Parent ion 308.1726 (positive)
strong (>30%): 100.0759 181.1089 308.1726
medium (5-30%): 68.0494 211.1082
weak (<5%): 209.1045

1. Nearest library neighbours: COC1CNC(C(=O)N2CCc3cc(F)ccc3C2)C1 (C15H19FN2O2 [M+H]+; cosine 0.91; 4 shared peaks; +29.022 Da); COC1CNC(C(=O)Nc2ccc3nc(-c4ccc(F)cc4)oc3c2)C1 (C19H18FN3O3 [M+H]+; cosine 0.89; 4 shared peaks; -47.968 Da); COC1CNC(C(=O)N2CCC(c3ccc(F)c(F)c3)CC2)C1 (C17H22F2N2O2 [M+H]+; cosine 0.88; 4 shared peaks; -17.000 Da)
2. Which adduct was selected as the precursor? [M+H]+
3. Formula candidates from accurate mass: C14H21N5O3 (+2.9 ppm), C12H23F2N5S (+3.6 ppm), C9H19F2N9O (-8.9 ppm); 15 CHNOPSFCl formulas within 10 ppm
4. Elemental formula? C14H21N5O3
5. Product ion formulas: 211.1082 C10H15N2O3+; 181.1089 C8H13N4O+; 100.0759 C5H10NO+; 68.0494 C4H6N+
6. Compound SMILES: Cn1cc(N2CCN(C(=O)C3CC(OC)CN3)CC2=O)cn1
7. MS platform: Bruker timsTOF Pro 2
8. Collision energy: 20 eV
9. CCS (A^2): 176.8
